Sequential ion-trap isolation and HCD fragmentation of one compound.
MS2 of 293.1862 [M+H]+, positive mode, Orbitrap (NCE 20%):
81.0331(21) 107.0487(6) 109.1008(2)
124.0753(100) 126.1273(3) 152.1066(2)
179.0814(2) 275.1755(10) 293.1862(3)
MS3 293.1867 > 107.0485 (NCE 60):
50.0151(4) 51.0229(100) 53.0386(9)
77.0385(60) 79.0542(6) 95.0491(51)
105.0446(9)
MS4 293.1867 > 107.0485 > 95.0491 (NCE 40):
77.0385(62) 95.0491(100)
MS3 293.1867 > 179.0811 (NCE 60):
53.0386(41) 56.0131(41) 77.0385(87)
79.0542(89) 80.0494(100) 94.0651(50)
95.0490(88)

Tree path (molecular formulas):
C16H25N2O3+ -(C9H18N2O2)-> C7H7O+ -(C)-> C6H7O+
C16H25N2O3+ -(C7H14O)-> C9H11N2O2+
Formula: C16H24N2O3
Name: 3-[(1RS&,2RS&)-2-(furan-2-yl)cyclopropyl]-1-{2-[(1RS,2RS)-2-hydroxycyclohexyl]ethyl}urea
Smiles: N(C(=O)NCCC1CCCCC1O)C1CC1c1ccco1
